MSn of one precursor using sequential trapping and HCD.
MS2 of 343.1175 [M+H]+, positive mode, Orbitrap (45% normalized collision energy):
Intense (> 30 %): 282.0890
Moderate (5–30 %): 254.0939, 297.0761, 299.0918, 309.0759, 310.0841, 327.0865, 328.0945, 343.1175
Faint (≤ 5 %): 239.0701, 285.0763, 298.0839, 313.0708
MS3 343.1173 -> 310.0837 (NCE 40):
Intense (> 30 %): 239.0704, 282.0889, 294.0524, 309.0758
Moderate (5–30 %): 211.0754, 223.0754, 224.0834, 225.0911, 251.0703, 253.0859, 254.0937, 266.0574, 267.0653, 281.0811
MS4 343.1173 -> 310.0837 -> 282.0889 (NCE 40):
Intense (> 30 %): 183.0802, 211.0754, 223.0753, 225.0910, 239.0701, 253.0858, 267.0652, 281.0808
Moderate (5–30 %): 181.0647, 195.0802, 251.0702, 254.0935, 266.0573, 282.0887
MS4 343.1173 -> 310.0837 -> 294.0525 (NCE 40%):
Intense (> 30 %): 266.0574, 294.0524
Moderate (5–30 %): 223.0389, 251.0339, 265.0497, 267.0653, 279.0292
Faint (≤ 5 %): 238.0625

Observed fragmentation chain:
C19H19O6+ -(CH5O)-> C18H14O5+ -(CO)-> C17H14O4+
C19H19O6+ -(CH5O)-> C18H14O5+ -(CH4)-> C17H10O5+
Question: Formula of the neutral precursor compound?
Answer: C19H18O6
Question: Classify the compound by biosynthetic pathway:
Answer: Shikimates and Phenylpropanoids; Flavonoids; Flavonols
Question: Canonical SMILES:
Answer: COc1cc(OC)c2c(=O)c(OC)c(-c3ccc(OC)cc3)oc2c1
Question: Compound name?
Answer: Tetramethylkaempferol
